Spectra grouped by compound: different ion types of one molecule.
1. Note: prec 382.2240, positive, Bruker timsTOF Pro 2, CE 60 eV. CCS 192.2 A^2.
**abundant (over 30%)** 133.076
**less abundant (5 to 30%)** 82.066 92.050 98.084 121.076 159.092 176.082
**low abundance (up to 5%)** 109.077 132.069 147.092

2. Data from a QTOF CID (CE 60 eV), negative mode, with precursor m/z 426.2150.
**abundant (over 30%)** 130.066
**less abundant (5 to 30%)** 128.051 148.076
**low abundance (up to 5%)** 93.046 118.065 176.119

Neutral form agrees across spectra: 381.2167 from 382.2240 as [M+H]+; 381.2168 from 426.2150 as [M+HCOO]-.
State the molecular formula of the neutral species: C21H27N5O2. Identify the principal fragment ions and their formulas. from the [M+HCOO]- precursor, 148.076 C9H10NO-; 130.066 C9H8N-; 128.051 C9H6N-. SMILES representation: CN1CCN(c2ncccc2CNC(=O)NC2c3ccccc3CC2O)CC1.
